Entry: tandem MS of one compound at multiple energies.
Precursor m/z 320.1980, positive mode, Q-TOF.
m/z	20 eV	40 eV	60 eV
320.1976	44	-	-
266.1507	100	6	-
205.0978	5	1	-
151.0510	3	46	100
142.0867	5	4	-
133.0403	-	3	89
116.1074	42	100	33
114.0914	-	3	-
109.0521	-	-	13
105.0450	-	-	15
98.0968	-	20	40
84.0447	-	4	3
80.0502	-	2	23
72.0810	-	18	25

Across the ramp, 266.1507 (C13H20N3O3+) is the base peak at the low end and 151.0510 (C7H7N2O2+) at the high end.
Question: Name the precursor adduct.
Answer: [M+H]+
Question: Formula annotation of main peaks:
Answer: 266.1507 C13H20N3O3+, 151.0510 C7H7N2O2+, 133.0403 C7H5N2O+, 116.1074 C6H14NO+, 109.0521 C6H7NO+, 105.0450 C6H5N2+, 98.0968 C6H12N+, 80.0502 C5H6N+
Question: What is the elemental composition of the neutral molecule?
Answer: C17H25N3O3
Question: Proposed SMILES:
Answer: CC1CN(C(=O)NCc2ccnc(OCC3CC3)c2)CCCO1
Question: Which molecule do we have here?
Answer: N-{[2-(cyclopropylmethoxy)pyridin-4-yl]methyl}-2-methyl-1,4-oxazepane-4-carboxamide
